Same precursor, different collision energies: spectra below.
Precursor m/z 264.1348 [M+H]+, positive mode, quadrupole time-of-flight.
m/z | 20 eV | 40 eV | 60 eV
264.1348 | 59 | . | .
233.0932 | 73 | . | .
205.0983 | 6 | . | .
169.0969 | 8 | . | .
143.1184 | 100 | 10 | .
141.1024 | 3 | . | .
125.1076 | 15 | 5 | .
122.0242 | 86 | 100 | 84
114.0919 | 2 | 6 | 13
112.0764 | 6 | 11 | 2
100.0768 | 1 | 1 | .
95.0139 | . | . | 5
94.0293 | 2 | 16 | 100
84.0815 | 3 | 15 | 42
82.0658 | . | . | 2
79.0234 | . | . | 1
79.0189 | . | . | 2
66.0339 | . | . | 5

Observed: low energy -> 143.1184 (C7H15N2O+) base peak; high energy -> 94.0293 (C5H4NO+) base peak.
- What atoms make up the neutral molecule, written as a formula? C13H17N3O3
- Give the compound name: 1-(6-hydroxypyridine-3-carbonyl)-N-methylpiperidine-3-carboxamide
- Resolved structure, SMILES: CNC(=O)C1CCCN(C(=O)c2ccc(O)nc2)C1
